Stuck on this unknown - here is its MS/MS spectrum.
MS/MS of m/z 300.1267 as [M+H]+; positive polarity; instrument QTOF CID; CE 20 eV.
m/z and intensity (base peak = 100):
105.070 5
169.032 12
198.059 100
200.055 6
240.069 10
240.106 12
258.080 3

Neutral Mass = 299.1191
Neutral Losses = C3H6 (propene) to 258.080; C2H4O2 (acetic acid) to 240.106
Formula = C14H21NO4S
Rdbe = 5
Groups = carboxylic acid, sulfonamide, benzene ring
Smiles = c1cccc(S(=O)(=O)N(CCC(=O)O)C(C)C)c1CC
Name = 3-[N-(propan-2-yl)-2-ethylbenzenesulfonamido]propanoic acid
